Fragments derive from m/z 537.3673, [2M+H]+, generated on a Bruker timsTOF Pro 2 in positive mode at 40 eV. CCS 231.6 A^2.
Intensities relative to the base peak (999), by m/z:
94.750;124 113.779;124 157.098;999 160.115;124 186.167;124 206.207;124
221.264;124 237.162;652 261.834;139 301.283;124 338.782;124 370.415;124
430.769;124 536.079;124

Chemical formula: C14H24N2O3. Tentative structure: COC1(CCNC(=O)C2CC(C)CC(=O)N2)CCC1.
